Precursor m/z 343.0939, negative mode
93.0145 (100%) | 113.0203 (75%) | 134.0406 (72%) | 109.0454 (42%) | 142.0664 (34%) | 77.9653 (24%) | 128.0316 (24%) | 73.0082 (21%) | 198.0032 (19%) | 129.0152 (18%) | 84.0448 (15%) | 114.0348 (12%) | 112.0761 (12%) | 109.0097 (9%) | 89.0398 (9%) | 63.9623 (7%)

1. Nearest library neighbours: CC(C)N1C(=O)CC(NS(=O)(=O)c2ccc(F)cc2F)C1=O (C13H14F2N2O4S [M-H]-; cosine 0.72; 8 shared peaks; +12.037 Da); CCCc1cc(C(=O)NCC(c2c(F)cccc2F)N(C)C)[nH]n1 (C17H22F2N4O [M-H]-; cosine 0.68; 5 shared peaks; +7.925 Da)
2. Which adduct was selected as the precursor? [M-H]-
3. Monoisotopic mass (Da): 344.1006
4. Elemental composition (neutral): C15H18F2N2O3S
5. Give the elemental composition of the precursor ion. C15H17F2N2O3S-
6. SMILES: O=C(C1CC1)N1CCC(NS(=O)(=O)c2cccc(F)c2F)CC1
7. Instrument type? Bruker timsTOF Pro 2
8. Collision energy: 60 eV
9. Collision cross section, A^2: 179.0
